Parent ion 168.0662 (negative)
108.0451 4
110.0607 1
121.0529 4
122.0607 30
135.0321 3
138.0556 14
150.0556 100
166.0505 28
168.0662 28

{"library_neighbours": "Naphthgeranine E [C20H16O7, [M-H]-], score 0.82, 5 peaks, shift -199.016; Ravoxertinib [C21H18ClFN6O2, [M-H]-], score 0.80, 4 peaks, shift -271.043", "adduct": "[M-H]-", "candidate_formulas": "C6H13F2NS (-1.2 ppm), C8H11NO3 (-2.5 ppm)", "formula": "C8H11NO3", "fragments": "150.0556 C8H8NO2-, 138.0556 C7H8NO2-, 122.0607 C7H8NO-, 121.0529 C7H7NO-, 108.0451 C6H6NO-", "groups": "alcohol, pyridine", "smiles": "Cc1ncc(CO)c(CO)c1O", "name": "pyridoxine", "reported_from": "Homo sapiens, Escherichia coli", "instrument": "Orbitrap ID-X", "collision_energy": "NCE 20%"}
